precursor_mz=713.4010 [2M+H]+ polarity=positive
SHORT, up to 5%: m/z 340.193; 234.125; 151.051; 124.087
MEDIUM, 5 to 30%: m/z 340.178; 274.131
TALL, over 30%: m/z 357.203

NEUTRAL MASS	356.1961
FORMULA	C18H24N6O2
FRAGMENTS	357.203 C18H25N6O2+, 340.178 C18H22N5O2+, 234.125 C12H16N3O2+
NAME	1-methyl-5-(2-{5H,6H,7H,8H-[1,2,4]triazolo[4,3-a]pyridin-3-yl}piperidine-1-carbonyl)-1H-pyrrole-3-carboxamide
SMILES	Cn1cc(C(N)=O)cc1C(=O)N1CCCCC1c1nnc2n1CCCC2
INSTRUMENT	Bruker timsTOF Pro 2
COLLISION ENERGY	40 eV
CCS	261.6
